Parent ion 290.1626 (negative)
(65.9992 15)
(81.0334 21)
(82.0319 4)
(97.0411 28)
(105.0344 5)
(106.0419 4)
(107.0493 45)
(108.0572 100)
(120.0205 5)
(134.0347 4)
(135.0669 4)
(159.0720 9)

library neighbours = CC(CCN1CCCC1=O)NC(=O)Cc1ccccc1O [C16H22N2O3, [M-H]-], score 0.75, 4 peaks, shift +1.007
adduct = [M-H]-
candidate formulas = C14H21N5O2 (+1.2 ppm), C14H29NOS2 (+2.8 ppm), C9H22ClN9 (+4.1 ppm), C13H25NO6 (+5.8 ppm); 9 CHNOPSFCl formulas within 10 ppm
formula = C14H21N5O2
precursor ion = C14H20N5O2-
groups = amide; pyrazole
smiles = Cc1cc(NC(=O)C(C)Nc2cnn(C(C)(C)C)c2)on1
instrument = Bruker timsTOF Pro 2
collision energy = 60 eV
ccs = 177.1
